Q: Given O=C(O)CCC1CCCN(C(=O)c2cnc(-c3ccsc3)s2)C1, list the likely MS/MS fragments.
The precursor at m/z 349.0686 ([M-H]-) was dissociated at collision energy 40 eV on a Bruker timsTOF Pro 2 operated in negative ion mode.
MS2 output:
165.9782,1000 <C7H4NS2->
196.0801,333
305.0770,62 <C15H17N2OS2->
349.0665,48 <C16H17N2O3S2->
138.0939,39 <C8H12NO->
109.0643,25 <C7H9O->
